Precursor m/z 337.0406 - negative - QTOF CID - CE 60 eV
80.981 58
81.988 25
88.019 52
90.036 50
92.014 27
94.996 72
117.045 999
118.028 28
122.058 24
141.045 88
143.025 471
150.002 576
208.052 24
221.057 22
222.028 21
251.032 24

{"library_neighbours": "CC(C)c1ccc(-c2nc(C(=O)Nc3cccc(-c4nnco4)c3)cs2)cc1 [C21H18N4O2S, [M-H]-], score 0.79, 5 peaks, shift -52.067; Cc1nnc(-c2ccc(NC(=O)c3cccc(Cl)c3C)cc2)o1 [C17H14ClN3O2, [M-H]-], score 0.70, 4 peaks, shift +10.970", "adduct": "[M-H]-", "neutral_mass": "338.0474", "formula": "C16H10N4O3S", "precursor_ion": "C16H9N4O3S-", "fragments": "150.002 C7H4NOS-; 143.025 C8H3N2O-; 117.045 C7H5N2-", "groups": "amide; benzene ring; furan; thiazole", "smiles": "O=C(Nc1cccc(-c2nnco2)c1)c1csc(-c2ccoc2)n1", "name": "2-(furan-3-yl)-N-[3-(1,3,4-oxadiazol-2-yl)phenyl]-1,3-thiazole-4-carboxamide"}
